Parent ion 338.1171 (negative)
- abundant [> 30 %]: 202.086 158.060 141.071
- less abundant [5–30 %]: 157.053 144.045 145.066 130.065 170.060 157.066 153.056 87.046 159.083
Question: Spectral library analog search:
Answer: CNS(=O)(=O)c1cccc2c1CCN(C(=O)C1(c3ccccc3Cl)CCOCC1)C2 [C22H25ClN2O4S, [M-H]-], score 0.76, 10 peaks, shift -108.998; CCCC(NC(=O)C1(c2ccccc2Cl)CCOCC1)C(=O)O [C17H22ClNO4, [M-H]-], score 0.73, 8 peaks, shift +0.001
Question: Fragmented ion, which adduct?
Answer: [M-H]-
Question: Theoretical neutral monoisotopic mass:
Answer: 339.1237
Question: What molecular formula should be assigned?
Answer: C17H22ClNO4
Question: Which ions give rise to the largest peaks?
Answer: 170.060 C11H8NO-; 158.060 C10H8NO-; 157.066 C11H9O-; 157.053 C10H7NO-; 153.056 C8H9O3-; 145.066 C10H9O-; 144.045 C9H6NO-; 141.071 C11H9-
Question: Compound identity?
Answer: 3-{[4-(2-chlorophenyl)oxan-4-yl]formamido}-2,2-dimethylpropanoic acid
Question: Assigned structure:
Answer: CC(C)(CNC(=O)C1(c2ccccc2Cl)CCOCC1)C(=O)O
Question: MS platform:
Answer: Bruker timsTOF Pro 2
Question: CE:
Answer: 60 eV
Question: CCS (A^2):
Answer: 178.5
